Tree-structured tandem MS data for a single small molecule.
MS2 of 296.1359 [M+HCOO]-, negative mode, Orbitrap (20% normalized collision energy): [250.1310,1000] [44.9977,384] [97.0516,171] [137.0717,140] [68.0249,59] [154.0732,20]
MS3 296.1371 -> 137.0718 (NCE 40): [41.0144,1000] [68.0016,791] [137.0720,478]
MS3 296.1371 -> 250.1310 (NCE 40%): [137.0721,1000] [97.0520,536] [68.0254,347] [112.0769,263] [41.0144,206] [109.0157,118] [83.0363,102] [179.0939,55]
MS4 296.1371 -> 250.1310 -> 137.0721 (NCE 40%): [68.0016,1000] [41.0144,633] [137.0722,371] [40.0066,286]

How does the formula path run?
C12H18N5O4- -(CH2O2)-> C11H16N5O2-
{"formula": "C11H17N5O2", "smiles": "n1(CC(=O)NC)cnc(NC(=O)CCC2CC2)n1"}
